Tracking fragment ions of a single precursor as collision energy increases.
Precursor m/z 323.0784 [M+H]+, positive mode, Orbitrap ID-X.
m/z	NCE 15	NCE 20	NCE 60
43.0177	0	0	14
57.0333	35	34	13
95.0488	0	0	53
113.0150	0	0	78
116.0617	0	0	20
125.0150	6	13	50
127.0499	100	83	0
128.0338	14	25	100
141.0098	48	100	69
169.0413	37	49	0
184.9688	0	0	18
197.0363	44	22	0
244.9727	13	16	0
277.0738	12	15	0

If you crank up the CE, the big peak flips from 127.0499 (C5H7N2O2+) to 128.0338 (C5H6NO3+).
Write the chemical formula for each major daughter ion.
277.0738 C14H14ClN2O2+; 197.0363 C10H10ClO2+; 169.0413 C9H10ClO+; 141.0098 C7H6ClO+; 128.0338 C5H6NO3+; 127.0499 C5H7N2O2+; 125.0150 C7H6Cl+; 116.0617 C9H8+
Composition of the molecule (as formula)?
C15H15ClN2O4
Inferred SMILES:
CCC(NC(=O)c1ncoc1C)(C(=O)O)c1ccc(Cl)cc1
